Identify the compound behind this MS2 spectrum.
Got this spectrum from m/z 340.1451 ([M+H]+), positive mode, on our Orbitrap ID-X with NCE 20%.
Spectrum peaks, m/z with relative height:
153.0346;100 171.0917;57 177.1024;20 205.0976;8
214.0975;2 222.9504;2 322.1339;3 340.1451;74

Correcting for [M+H]+, the parent compound comes out at 340.1451 - 1.0073 = 339.1378 Da.
Taking C19H18FN3O2 from the 27 candidates at 5 ppm (-1.4 ppm error, RDBE 12).
Breaking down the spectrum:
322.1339 C19H17FN3O+, loss of water (H2O)
171.0917 C11H11N2+, loss of C8H8FNO2
153.0346 C8H6FO2+, loss of C11H13N3
Substructures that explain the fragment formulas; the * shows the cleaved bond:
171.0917 *CCc1ccn(-c2ccccc2)n1
153.0346 *C(=O)c1ccc(OC)cc1F
Formula C19H18FN3O2 - structure COc1ccc(C(=O)NCCc2ccn(-c3ccccc3)n2)c(F)c1.
